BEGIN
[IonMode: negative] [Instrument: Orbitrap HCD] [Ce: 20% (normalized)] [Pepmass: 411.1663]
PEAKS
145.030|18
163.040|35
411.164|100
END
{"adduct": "[M-H]-", "candidate_formulas": "C16H33ClN4O2S2 (+0.6 ppm), C20H28O9 (+0.6 ppm), C16H30ClF5N2S (-0.6 ppm), C25H24N4S (+3.4 ppm), C14H30ClN6O4P (-4.6 ppm); 72 CHNOPSFCl formulas within 5 ppm", "formula": "C20H28O9", "diagnostic_ions": "163.040 = coumarate", "class": "Fatty Acyls / Fatty acyl glycosides", "np_class": "Shikimates and Phenylpropanoids / Phenylpropanoids (C6-C3) / Cinnamic acids and derivatives", "smiles": "CC(CC(C)OC1OC(CO)C(O)C(O)C1O)OC(=O)C=Cc1ccc(O)cc1", "reported_from": "Vaccinium myrtillus"}
